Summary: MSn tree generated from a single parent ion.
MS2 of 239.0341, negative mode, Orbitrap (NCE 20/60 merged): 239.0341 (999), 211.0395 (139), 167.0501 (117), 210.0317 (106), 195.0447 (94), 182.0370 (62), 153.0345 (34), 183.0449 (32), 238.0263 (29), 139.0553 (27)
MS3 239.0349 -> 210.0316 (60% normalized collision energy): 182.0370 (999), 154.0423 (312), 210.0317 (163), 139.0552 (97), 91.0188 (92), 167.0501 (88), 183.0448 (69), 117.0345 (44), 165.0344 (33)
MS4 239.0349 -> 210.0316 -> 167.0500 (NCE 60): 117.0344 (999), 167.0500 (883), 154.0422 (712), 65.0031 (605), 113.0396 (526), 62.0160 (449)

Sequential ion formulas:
C14H7O4- -(CHO)-> C13H6O3-
Adduct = [M-H]-
Formula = C14H8O4
Name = 2,6-Dihydroxyanthraquinone
Smiles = O=C1c2ccc(O)cc2C(=O)c2ccc(O)cc21
